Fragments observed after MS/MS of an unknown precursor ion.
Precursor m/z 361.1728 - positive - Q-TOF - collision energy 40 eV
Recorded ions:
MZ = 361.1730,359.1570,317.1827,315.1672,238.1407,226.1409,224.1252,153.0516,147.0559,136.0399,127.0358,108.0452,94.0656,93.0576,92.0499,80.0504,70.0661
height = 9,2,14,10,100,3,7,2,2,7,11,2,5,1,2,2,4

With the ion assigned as [M+H]+, the free molecule has mass 361.1728 - 1.0073 = 360.1655.
71 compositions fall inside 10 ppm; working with C20H22F2N2O2 (+1.6 ppm; RDBE 10).
My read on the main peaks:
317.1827 C19H23F2N2+, loss of carbon dioxide (CO2)
315.1672 C19H21F2N2+, loss of formic acid (or H2O + CO) (CH2O2)
238.1407 C14H18F2N+, loss of C6H5NO2
224.1252 C13H16F2N+, loss of C7H7NO2
136.0399 C7H6NO2+, loss of C13H17F2N
127.0358 C7H5F2+, loss of C13H18N2O2
94.0656 C6H8N+, loss of C14H15F2NO2
70.0661 C4H8N+, loss of C16H15F2NO2
Matched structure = 2-({4-[2-(2,4-difluorophenyl)ethyl]piperidin-1-yl}methyl)pyridine-3-carboxylic acid, C20H22F2N2O2, O=C(O)c1cccnc1CN1CCC(CCc2ccc(F)cc2F)CC1
